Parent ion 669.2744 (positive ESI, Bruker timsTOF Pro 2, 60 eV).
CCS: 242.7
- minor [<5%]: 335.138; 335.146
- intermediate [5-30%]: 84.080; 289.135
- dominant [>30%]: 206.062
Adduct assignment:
[2M+H]+
Identify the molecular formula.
C17H19FN2O4
Structure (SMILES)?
O=C(O)C1CCCCN1C(=O)c1cc(N2CCCC2=O)ccc1F
